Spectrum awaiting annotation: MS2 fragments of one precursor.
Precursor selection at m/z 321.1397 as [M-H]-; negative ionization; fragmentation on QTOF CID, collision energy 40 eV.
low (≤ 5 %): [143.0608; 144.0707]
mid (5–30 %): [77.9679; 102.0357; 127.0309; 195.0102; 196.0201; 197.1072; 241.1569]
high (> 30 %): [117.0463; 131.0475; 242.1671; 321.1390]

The [M-H]- assignment implies a neutral mass of 321.1397 + 1.0073 = 322.1470 Da.
Q: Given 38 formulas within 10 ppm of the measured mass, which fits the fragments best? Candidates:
C12H23FN4O3S -1.6 ppm, 71%
C15H22N4O2S +2.0 ppm, 93%
C14H24ClFN2O3 +3.2 ppm, 69%
C14H24ClF5 -5.3 ppm, 77%
C10H20F2N8S -9.3 ppm, 82%
C15H22N4O2S explains the most fragment signal, so it is taken as the formula (+2.0 ppm, 7 rings plus double bonds).
Observed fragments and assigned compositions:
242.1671 C15H20N3-, loss of HNO2S
241.1569 C15H19N3-, loss of H2NO2S
195.0102 C7H5N3O2S-, loss of C8H16N
127.0309 C8H3N2-, loss of C7H18N2O2S
117.0463 C7H5N2-, loss of C8H16N2O2S
102.0357 C7H4N-, loss of C8H17N3O2S
Substructures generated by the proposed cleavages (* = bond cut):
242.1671 *c1ccc(NC2CCCC(N(C)C)C2)c(C#N)c1
241.1569 *c1ccc(NC2CCCC(N(C)C)C2)c(C#N)c1
195.0102 *Nc1ccc(S(N)(=O)=O)cc1C#N
117.0463 *Nc1ccc(*)cc1C#N
These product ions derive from CN(C)C1CCCC(Nc2ccc(S(N)(=O)=O)cc2C#N)C1, molecular formula C15H22N4O2S.
